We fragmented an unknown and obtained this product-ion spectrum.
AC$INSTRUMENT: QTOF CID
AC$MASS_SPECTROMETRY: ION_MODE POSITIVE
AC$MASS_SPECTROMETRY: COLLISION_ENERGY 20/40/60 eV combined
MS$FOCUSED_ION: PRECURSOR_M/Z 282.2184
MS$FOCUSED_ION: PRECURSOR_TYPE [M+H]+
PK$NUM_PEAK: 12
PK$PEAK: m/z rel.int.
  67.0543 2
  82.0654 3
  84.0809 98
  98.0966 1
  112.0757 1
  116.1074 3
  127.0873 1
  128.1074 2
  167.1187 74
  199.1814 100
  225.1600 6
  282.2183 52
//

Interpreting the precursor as [M+H]+ gives M = 282.2184 - 1.0073, i.e. 281.2111 Da.
For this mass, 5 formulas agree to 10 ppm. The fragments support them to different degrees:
C8H27N9S +0.4 ppm, 34%
C12H28FN3O3 -1.2 ppm, 1%
C15H27N3O2 +2.8 ppm, 100%
C10H28ClN7 +5.9 ppm, 2%
C8H24FN9O +8.3 ppm, 63%
m/z 199.1814 cannot arise from C8H24FN9O, but from C15H27N3O2 it is readily C11H23N2O+.
Fragments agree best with C15H27N3O2, which has 4 rings plus double bonds and a +2.8 ppm error.
Top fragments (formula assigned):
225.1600 C12H21N2O2+, loss of C3H7N
199.1814 C11H23N2O+, loss of C4H5NO
167.1187 C9H15N2O+, loss of C6H13NO
84.0809 C5H10N+, loss of C10H18N2O2
82.0654 C5H8N+, loss of C10H20N2O2
This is N-cyclopropyl-2-[(2,6-dimethylmorpholin-4-yl)methyl]pyrrolidine-1-carboxamide (C15H27N3O2): CC1CN(CC2CCCN2C(=O)NC2CC2)CC(C)O1
